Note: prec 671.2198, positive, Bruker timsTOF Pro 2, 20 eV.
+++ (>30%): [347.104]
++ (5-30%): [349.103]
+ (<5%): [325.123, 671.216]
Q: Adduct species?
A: [2M+Na]+
Q: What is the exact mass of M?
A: 324.1144
Q: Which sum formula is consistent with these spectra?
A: C15H20N2O4S
Q: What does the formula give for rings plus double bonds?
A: 7
